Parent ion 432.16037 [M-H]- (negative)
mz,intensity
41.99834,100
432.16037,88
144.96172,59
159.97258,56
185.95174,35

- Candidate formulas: C16H30F2NO8P (-0.1 ppm), C29H23NO3 (-0.3 ppm), C19H21F2N7O3 (+0.6 ppm), C23H29Cl2N3O (-2.6 ppm); 79 CHNOPSFCl formulas within 5 ppm
- Formula: C23H29Cl2N3O
- Single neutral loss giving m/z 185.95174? C16H26N2
- Which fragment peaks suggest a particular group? 41.99834 = cyanate
- Calc. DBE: 10
- Best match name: NAcM-OPT
- SMILES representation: c1cc(NC(=O)N(Cc2ccccc2)C2CCN(CCCC)CC2)cc(Cl)c1Cl
- MS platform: Orbitrap ID-X
- Which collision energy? NCE 30%
